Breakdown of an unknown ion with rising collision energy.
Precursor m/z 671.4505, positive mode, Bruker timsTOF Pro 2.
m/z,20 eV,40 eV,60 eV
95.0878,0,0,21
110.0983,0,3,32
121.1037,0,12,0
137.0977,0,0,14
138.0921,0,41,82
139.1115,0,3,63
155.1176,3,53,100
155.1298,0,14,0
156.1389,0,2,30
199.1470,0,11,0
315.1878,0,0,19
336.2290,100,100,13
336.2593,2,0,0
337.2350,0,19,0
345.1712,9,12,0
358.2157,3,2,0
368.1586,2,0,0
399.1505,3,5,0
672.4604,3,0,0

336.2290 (C18H30N3O3+) dominates at low energy and 155.1176 (C8H15N2O+) at high energy.
Q: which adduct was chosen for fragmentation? [2M+H]+. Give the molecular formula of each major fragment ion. 336.2290 C18H30N3O3+, 156.1389 C9H18NO+, 155.1176 C8H15N2O+, 139.1115 C9H15O+, 138.0921 C8H12NO+, 137.0977 C9H13O+, 121.1037 C9H13+, 110.0983 C7H12N+. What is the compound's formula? C18H29N3O3. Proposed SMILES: CC1CC1N1CC(NC(=O)NC2CCCC23CCOCC3)CC1=O. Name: 3-[1-(2-methylcyclopropyl)-5-oxopyrrolidin-3-yl]-1-{8-oxaspiro[4.5]decan-1-yl}urea.
